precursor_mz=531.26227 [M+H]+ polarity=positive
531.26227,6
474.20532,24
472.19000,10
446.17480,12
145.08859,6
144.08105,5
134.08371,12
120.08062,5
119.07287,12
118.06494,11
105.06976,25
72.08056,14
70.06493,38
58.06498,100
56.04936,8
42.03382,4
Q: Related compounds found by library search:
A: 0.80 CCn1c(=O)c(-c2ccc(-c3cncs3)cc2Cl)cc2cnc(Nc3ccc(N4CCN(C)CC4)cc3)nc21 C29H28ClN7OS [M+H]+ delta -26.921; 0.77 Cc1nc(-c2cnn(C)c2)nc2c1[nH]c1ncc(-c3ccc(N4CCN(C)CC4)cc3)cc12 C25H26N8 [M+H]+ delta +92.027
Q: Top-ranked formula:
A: C31H30N8O
Q: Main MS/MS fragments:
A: 474.20532 C28H24N7O+, 134.08371 C8H10N2+, 119.07287 C8H9N+, 118.06494 C8H8N+, 105.06976 C8H9+, 72.08056 C4H10N+, 70.06493 C4H8N+, 58.06498 C3H8N+
Q: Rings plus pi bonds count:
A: 21
Q: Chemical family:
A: Diazinanes / Piperazines
Q: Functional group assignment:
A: tertiary amine, aniline nitrogen, benzene ring, piperazine, imidazole, pyrimidine
Q: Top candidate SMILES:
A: Cc1cccc(C)c1-n1c(=O)c2cnc(Nc3ccc(N4CCN(C)CC4)cc3)nc2n2c3ccccc3nc12
Q: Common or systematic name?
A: Lck Inhibitor
Q: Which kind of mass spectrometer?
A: Orbitrap ID-X
Q: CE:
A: 60% (normalized)
